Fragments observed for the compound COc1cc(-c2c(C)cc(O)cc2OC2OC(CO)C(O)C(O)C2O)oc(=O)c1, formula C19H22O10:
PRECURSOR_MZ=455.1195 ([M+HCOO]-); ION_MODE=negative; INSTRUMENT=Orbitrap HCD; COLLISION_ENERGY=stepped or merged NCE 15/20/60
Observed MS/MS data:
m/z          Height
127.0550     32
171.0448     589
188.0473     222
203.0707     98
215.0343     167
247.0600     999
409.1118     239
